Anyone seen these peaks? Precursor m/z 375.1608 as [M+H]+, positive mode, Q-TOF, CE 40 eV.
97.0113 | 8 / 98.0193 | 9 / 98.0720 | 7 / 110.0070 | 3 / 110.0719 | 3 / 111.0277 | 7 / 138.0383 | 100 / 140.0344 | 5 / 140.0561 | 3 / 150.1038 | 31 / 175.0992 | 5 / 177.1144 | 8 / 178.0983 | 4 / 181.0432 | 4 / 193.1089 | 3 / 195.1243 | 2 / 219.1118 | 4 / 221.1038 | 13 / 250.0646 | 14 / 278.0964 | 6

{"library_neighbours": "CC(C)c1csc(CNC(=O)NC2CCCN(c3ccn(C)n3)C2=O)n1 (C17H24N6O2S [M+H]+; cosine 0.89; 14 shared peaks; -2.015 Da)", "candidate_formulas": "C12H25F2N4O5P (+1.2 ppm), C17H22N6O2S (+2.7 ppm), C14H18N10O3 (-7.5 ppm), C14H28FO8P (+7.9 ppm), C17H24F6S (+8.6 ppm); 101 CHNOPSFCl formulas within 10 ppm", "formula": "C17H22N6O2S", "precursor_ion": "C17H23N6O2S+", "groups": "lactam; urea; pyrazole; thiazole", "smiles": "Cn1ccc(N2CCCC(NC(=O)NCc3nc(C4CC4)cs3)C2=O)n1", "name": "3-[(4-cyclopropyl-1,3-thiazol-2-yl)methyl]-1-[1-(1-methyl-1H-pyrazol-3-yl)-2-oxopiperidin-3-yl]urea"}
